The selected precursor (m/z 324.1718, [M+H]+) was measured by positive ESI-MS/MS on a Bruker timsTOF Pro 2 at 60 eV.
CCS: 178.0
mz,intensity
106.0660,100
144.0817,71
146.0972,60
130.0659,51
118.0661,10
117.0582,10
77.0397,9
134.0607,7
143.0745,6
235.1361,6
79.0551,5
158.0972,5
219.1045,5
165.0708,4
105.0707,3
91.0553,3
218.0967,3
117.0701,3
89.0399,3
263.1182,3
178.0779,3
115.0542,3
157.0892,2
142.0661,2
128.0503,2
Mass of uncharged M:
323.1634
Predicted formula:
C19H21N3O2
Which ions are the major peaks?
146.0972 C10H12N+, 144.0817 C10H10N+, 130.0659 C9H8N+, 118.0661 C8H8N+, 106.0660 C7H8N+
Signature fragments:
77.0397 = phenyl
Q: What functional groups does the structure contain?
amide; aniline nitrogen; benzene ring
Write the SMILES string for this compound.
CC1CC(C(N)=O)c2ccccc2N1Cc1ccc(C(N)=O)cc1
